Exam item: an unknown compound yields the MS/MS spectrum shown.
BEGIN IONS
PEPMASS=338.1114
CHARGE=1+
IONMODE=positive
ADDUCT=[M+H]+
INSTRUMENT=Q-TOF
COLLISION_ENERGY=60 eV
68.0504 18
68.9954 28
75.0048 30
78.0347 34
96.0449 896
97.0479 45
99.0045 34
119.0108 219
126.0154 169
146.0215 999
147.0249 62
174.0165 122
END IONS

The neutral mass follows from [M+H]+ as 338.1114 - 1.0073 = 337.1041 Da.
Candidate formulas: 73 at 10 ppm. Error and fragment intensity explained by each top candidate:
C16H14F3N3O2 +0.9 ppm, 100%
C9H14F3N9S -1.1 ppm, 100%
C13H15F4N3O3 -2.5 ppm, 100%
C14H19F3NO3P -4.0 ppm, 100%
C9H11F4N9O +5.5 ppm, 100%
Product-ion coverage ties C16H14F3N3O2 with C9H14F3N9S; formula assigned as C16H14F3N3O2 (+0.9 ppm, RDBE 10).
Product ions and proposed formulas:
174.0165 C7H3F3NO+, loss of C9H12N2O
146.0215 C6H3F3N+, loss of C10H12N2O2
126.0154 C6H2F2N+, loss of C10H13FN2O2
96.0449 C5H6NO+, loss of C11H9F3N2O
Annotation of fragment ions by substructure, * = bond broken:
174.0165 *C(=O)c1ccncc1C(F)(F)F
146.0215 *c1ccncc1C(F)(F)F
96.0449 *Oc1ccncc1
These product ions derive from O=C(c1ccncc1C(F)(F)F)N1CCC(Oc2ccncc2)C1, molecular formula C16H14F3N3O2.
